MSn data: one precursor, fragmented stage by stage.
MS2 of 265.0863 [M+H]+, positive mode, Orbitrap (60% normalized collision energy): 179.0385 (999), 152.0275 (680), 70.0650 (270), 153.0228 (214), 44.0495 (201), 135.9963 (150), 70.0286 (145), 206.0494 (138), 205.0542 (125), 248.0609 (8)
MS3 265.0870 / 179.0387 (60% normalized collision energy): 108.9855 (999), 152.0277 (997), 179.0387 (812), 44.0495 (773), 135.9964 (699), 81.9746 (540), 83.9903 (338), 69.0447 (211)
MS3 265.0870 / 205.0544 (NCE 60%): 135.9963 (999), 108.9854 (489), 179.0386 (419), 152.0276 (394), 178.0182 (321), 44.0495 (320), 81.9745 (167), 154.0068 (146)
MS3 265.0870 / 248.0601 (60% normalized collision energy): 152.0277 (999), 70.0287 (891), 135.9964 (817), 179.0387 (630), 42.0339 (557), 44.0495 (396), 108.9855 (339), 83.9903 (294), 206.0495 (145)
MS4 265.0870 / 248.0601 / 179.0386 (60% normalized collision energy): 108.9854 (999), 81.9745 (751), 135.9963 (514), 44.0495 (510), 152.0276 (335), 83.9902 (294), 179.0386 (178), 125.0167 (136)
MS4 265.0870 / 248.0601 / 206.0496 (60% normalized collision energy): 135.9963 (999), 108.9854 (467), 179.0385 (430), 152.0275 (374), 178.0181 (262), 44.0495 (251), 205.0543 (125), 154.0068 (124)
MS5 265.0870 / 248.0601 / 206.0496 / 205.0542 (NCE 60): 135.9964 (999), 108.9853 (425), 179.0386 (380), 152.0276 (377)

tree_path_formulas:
C10H13N6OS+, minus C3H6N2O gives C7H7N4S+
C10H13N6OS+, minus CH4N2O gives C9H9N4S+
C10H13N6OS+, minus H3N gives C10H10N5OS+, minus C3H3NO gives C7H7N4S+
C10H13N6OS+, minus H3N gives C10H10N5OS+, minus C2H2O gives C8H8N5S+
formula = C10H12N6OS
smiles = NC(=O)N1CCN(c2ncnc3scnc23)CC1
